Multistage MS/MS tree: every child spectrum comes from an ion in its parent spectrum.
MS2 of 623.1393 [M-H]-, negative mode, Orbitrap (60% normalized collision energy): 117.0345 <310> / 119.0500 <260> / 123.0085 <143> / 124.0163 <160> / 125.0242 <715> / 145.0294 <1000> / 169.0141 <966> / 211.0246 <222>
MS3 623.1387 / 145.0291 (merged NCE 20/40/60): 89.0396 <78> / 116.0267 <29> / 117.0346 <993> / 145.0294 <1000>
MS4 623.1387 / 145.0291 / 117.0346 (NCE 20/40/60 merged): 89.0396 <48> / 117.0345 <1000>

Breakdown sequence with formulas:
C31H27O14-, minus C22H22O12 gives C9H5O2-, minus CO gives C8H5O-
{"formula": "C31H28O14", "class": "Tannins", "smiles": "c1(O)ccc(C=CC(=O)OCC2OC(OC(=O)c3cc(O)c(O)c(O)c3)C(OC(=O)C=Cc3ccc(O)cc3)C(O)C2O)cc1"}
